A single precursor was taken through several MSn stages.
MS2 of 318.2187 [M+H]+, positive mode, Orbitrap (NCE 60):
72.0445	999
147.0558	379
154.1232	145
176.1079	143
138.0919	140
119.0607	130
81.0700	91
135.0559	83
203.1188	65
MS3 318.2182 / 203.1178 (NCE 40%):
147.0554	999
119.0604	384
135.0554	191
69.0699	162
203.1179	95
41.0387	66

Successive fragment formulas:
C18H28N3O2+, minus C6H13NO gives C12H15N2O+
{"formula": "C18H27N3O2", "smiles": "CC(C)c1cncc(NC(=O)C2CCC(C(=O)N(C)C)CC2)c1"}
